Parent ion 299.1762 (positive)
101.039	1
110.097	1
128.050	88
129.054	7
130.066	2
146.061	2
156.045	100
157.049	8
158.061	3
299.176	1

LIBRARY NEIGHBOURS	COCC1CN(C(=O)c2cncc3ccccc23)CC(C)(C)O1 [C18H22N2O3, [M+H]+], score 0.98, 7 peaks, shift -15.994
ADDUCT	[M+H]+
FORMULA	C18H22N2O2
FRAGMENTS	158.061 C10H8NO+, 156.045 C10H6NO+, 128.050 C9H6N+
RDBE	9
SMILES	COCC1CCCCN(C(=O)c2cncc3ccccc23)C1
INSTRUMENT	Bruker timsTOF Pro 2
COLLISION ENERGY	40 eV
CCS	170.1
